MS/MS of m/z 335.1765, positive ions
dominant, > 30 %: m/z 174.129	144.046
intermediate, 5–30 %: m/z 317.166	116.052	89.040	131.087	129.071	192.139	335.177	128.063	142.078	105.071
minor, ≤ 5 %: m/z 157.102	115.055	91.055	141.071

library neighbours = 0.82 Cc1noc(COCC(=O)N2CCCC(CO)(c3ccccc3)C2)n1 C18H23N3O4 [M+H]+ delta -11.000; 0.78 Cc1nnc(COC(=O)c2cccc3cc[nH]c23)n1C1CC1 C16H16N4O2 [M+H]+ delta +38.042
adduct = [M+H]+
candidate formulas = C10H25ClF2N6O2 (-1.0 ppm), C8H21F3N8O3 (+1.1 ppm), C21H22N2O2 (+3.3 ppm), C13H27ClN6S (-4.2 ppm); 38 CHNOPSFCl formulas within 10 ppm
formula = C21H22N2O2
fragments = 317.166 C21H21N2O+, 192.139 C12H18NO+, 174.129 C12H16N+, 144.046 C9H6NO+, 131.087 C10H11+, 129.071 C10H9+, 116.052 C8H6N+, 89.040 C7H5+
smiles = O=C(c1cc2ccccc2[nH]1)N1CCC(c2ccccc2CO)CC1
instrument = Bruker timsTOF Pro 2
collision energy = stepped 20/40/60 eV
